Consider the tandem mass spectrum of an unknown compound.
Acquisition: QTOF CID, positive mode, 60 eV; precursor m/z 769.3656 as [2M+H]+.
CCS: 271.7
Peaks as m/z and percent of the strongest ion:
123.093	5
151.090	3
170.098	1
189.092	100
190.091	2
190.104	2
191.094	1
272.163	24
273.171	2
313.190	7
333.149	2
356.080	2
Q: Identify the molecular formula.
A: C20H24N4O4
Q: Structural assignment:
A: O=C(O)c1cn(C2CCCN(C(=O)c3ccc(C4CCOCC4)cc3)C2)nn1
